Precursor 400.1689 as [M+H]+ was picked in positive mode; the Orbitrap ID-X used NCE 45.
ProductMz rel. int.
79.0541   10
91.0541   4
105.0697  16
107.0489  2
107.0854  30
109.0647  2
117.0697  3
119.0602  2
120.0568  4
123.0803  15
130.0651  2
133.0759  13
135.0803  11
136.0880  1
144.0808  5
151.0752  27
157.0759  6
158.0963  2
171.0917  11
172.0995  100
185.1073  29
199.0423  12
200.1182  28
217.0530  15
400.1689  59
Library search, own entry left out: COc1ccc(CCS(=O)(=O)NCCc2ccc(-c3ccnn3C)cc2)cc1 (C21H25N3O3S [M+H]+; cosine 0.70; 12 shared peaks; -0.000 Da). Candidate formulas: C21H25N3O3S (-0.1 ppm), C12H25F4N3O7 (-3.1 ppm), C14H28ClFN5O3P (+3.5 ppm), C23H26ClNO3 (+3.8 ppm); 56 CHNOPSFCl formulas within 5 ppm. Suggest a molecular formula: C21H25N3O3S. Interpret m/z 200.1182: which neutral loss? C9H12O3S. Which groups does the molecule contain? methoxy; sulfonamide; benzene ring; pyrazole. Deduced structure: C(CNS(=O)(=O)c1cc(C)c(C)cc1OC)c1ccc(-c2ccnn2C)cc1. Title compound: 2-methoxy-4,5-dimethyl-N-{2-[4-(1-methyl-1H-pyrazol-5-yl)phenyl]ethyl}benzene-1-sulfonamide.
